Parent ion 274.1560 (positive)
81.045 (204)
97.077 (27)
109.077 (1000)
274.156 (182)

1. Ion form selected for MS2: [M+H]+
2. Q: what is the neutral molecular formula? C15H19N3O2
3. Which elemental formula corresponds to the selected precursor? C15H20N3O2+
4. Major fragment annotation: 109.077 C6H9N2+; 81.045 C4H5N2+
5. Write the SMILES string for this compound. O1c2ccccc2OCC1CNCc1nccn1CC
6. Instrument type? Bruker timsTOF Pro 2
7. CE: stepped 20/40/60 eV
8. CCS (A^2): 158.0
